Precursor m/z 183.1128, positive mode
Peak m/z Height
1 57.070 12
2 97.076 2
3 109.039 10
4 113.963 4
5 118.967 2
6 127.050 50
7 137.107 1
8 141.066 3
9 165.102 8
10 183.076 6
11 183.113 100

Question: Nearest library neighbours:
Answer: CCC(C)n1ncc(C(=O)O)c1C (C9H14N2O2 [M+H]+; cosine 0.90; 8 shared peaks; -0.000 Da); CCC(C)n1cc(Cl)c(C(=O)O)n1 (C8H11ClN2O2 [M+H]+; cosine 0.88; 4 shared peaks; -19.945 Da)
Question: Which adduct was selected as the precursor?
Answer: [M+H]+
Question: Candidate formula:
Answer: C9H14N2O2
Question: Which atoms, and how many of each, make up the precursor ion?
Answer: C9H15N2O2+
Question: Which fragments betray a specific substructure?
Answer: 57.070 = butyl cation
Question: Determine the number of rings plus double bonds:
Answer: 4
Question: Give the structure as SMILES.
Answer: CC(CC)n1nc(C(=O)O)cc1C
Question: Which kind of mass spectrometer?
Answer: Orbitrap ID-X
Question: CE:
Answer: NCE 20%
